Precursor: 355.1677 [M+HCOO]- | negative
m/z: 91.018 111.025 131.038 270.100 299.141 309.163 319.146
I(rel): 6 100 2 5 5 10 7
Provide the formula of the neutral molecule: C16H23FN2O3
Annotate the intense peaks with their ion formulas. 309.163 C16H22FN2O3-, 111.025 C6H4FO-, 91.018 C6H3O-
Exam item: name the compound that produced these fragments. N-[1-(4-fluorophenoxy)propan-2-yl]-3-hydroxy-4-methylpiperidine-1-carboxamide
Elucidated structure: CC(COc1ccc(F)cc1)NC(=O)N1CCC(C)C(O)C1
Which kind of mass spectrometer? Bruker timsTOF Pro 2
Which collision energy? 20/40/60 eV combined
CCS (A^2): 184.5
